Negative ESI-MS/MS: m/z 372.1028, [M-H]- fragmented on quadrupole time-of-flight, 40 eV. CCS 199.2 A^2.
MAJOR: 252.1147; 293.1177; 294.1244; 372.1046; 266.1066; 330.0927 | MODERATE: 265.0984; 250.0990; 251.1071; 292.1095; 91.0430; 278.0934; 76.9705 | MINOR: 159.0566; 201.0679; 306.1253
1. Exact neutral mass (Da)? 373.1096
2. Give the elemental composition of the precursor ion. C18H18N3O4S-
3. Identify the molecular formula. C18H19N3O4S
4. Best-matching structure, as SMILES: CC(=O)N1CCc2cc(NC(=O)c3cccc(NS(C)(=O)=O)c3)ccc21
5. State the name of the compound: N-(1-acetyl-2,3-dihydro-1H-indol-5-yl)-3-methanesulfonamidobenzamide
